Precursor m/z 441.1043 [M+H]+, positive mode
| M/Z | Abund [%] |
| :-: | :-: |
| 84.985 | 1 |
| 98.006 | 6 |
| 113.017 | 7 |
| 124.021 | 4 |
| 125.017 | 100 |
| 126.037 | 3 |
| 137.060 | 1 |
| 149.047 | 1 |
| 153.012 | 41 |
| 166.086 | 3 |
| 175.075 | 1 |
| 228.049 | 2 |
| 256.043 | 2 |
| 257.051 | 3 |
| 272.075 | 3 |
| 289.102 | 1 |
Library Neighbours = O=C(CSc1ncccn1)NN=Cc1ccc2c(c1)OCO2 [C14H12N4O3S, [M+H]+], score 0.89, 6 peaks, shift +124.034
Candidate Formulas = C20H22ClFN2O4S (-0.6 ppm), C21H20N4O3S2 (-1.5 ppm), C13H22F2O14 (-1.7 ppm), C22H26Cl2O3S (-2.2 ppm), C23H15F3N2O4 (-3.1 ppm); 159 CHNOPSFCl formulas within 5 ppm
Formula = C21H20N4O3S2
Fragments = 153.012 C6H5N2OS+; 126.037 C6H8NS+; 125.017 C5H5N2S+; 124.021 C6H6NS+; 113.017 C4H5N2S+
Smiles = COc1cccc(C2CC(c3cccs3)=NN2C(=O)CSc2ncccn2)c1OC
Instrument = Orbitrap ID-X
Collision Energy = NCE 60
